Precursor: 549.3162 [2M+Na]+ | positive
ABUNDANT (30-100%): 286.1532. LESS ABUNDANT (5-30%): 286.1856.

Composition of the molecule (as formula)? C14H21N3O2
Assign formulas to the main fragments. 286.1532 C14H21N3NaO2+
Instrument: Bruker timsTOF Pro 2
Collision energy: 40 eV
Collision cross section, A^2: 233.9
